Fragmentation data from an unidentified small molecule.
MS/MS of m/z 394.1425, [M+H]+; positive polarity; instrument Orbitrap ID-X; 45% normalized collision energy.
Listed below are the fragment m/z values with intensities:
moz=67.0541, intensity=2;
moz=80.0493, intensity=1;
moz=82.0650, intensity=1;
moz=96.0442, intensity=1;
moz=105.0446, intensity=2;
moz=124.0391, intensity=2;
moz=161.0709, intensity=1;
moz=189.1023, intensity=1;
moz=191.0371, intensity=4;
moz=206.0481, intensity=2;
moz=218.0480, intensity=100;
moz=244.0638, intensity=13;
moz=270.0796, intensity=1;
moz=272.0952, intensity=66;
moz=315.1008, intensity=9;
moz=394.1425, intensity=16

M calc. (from [M+H]+): 394.1425 - 1.0073 = 393.1352 Da
Formula: C21H20ClN5O, -1.1 ppm, RDBE 14 (one of 66 candidates at 5 ppm).
Observed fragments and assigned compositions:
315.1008 C16H16ClN4O+, loss of C5H5N
272.0952 C15H15ClN3+, loss of C6H6N2O
244.0638 C13H11ClN3+, loss of C8H10N2O
218.0480 C11H9ClN3+, loss of C10H12N2O
191.0371 C10H8ClN2+, loss of C11H13N3O
Cleaved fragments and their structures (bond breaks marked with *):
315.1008 *C(=O)NC1CCN(c2ccc(-c3ccccc3Cl)nn2)CC1
272.0952 *C1CCN(c2ccc(-c3ccccc3Cl)nn2)CC1
191.0371 *c1ccc(-c2ccccc2Cl)nn1
Final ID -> O=C(NC1CCN(c2ccc(-c3ccccc3Cl)nn2)CC1)c1ccccn1 | C21H20ClN5O
